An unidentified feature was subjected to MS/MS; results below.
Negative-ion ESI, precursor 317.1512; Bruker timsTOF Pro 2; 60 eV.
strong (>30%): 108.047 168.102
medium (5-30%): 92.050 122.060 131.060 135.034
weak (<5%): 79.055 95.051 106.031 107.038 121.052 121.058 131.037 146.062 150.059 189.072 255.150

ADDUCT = [M-H]-
FORMULA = C17H22N2O4
SMILES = Cc1ccn(CC(=O)N2C(C(=O)O)CC3CCCCC32)c(=O)c1
NAME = 1-[2-(4-methyl-2-oxo-1,2-dihydropyridin-1-yl)acetyl]-octahydro-1H-indole-2-carboxylic acid
